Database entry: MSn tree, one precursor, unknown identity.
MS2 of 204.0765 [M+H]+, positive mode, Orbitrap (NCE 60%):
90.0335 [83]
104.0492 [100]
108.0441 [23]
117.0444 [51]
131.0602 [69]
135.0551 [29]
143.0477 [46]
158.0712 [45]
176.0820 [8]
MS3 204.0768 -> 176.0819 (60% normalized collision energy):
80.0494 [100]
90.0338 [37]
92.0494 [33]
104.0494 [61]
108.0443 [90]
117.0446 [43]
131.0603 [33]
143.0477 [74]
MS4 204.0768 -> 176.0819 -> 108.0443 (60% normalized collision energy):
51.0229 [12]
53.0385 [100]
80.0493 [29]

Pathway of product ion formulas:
C10H10N3O2+ -(CO)-> C9H10N3O+ -(C3H4N2)-> C6H6NO+
FORMULA: C10H9N3O2
SMILES: Cn1cc(-c2ncccc2C(=O)O)cn1
